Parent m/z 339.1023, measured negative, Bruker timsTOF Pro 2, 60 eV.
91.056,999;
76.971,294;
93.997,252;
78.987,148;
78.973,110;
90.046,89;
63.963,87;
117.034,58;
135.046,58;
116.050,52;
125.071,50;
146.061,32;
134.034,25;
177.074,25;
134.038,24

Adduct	[M-H]-
Candidate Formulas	C15H26ClFOS2 (-0.5 ppm), C15H20N2O5S (+0.8 ppm), C18H17ClN4O (+1.4 ppm), C15H17FN2O6 (+7.4 ppm), C12H24N2O5S2 (-9.1 ppm); 85 CHNOPSFCl formulas within 10 ppm
Formula	C15H20N2O5S
Precursor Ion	C15H19N2O5S-
Groups	carboxylic acid; amide; sulfonamide; benzene ring; pyrrolidine
Smiles	CS(=O)(=O)N1CCCC1CNC(=O)Cc1ccc(C(=O)O)cc1
Name	4-[({[(2R)-1-methanesulfonylpyrrolidin-2-yl]methyl}carbamoyl)methyl]benzoic acid
